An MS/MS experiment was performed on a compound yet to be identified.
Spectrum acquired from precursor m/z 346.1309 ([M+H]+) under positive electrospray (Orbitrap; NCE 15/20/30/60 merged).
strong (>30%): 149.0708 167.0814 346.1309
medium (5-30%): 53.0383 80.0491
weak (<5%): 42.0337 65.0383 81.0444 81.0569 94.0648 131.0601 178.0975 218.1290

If [M+H]+ is correct, the neutral compound is 346.1309 - 1.0073 = 345.1236 Da.
Formula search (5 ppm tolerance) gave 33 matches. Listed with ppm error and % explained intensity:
C13H21Cl2N7 +0.2 ppm, 100%
C16H16FN5O3 -0.3 ppm, 100%
C18H20ClN3O2 -2.3 ppm, 100%
C19H15N5O2 +3.0 ppm, 100%
Same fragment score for C18H20ClN3O2 and C13H21Cl2N7; reported formula C18H20ClN3O2 (error -2.3 ppm, RDBE 10).
Which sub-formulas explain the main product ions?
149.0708 C8H9N2O+, loss of C10H12ClNO
81.0569 C5H7N+, loss of C13H14ClN2O2
80.0491 C5H6N+, loss of C13H15ClN2O2
53.0383 C4H5+, loss of C14H16ClN3O2
42.0337 C2H4N+, loss of C16H17ClN2O2
Substructure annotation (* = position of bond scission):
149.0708 *C(=O)c1cc(C2CC2)n(C)n1
With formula C18H20ClN3O2, the structure that explains the spectrum is Cn1nc(C(=O)N2CCC(Oc3ccccc3Cl)C2)cc1C1CC1.
